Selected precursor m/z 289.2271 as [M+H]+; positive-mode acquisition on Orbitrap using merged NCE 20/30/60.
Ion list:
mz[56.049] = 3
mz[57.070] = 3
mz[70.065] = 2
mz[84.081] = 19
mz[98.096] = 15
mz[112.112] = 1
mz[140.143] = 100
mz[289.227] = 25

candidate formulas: C18H28N2O (-1.2 ppm), C11H25FN8 (+4.2 ppm)
formula: C18H28N2O
fragments: 140.143 C9H18N+, 98.096 C6H12N+, 84.081 C5H10N+
diagnostic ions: 84.081 = tetrahydropyridinium (piperidine type), 57.070 = butyl cation
smiles: CCCCN1CCCCC1C(=O)Nc1c(C)cccc1C
name: Levobupivacaine
